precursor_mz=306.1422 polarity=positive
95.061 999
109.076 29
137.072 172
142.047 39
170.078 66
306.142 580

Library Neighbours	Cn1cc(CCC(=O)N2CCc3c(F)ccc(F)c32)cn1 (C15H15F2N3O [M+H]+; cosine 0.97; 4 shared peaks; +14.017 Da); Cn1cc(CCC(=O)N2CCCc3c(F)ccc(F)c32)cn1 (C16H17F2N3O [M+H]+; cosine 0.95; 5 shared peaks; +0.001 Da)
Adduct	[M+H]+
Formula	C16H17F2N3O
Fragments	170.078 C9H10F2N+; 137.072 C7H9N2O+; 95.061 C5H7N2+
Smiles	Cn1cc(CCC(=O)N2CCCc3cc(F)cc(F)c32)cn1
Instrument	Bruker timsTOF Pro 2
Collision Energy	20/40/60 eV combined
Ccs	174.3
